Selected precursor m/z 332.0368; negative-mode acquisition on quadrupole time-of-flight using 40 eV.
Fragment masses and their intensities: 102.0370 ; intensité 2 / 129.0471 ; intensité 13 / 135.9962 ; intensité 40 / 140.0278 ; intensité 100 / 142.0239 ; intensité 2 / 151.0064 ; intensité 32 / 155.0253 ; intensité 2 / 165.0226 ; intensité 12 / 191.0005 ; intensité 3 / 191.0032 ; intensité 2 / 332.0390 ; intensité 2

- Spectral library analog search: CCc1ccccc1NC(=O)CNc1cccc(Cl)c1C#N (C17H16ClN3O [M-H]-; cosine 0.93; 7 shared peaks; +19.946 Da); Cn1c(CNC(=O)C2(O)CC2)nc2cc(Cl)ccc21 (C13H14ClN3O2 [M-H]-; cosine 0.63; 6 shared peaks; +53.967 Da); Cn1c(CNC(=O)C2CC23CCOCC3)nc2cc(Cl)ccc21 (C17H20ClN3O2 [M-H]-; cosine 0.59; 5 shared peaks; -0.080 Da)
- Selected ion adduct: [M-H]-
- Assigned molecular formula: C16H13Cl2N3O
- Which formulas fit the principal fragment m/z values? 151.0064 C7H4ClN2-; 140.0278 C7H7ClN-; 135.9962 C7H3ClN-
- Which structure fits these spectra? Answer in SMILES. Cc1c(Cl)cccc1NC(=O)CNc1cccc(Cl)c1C#N
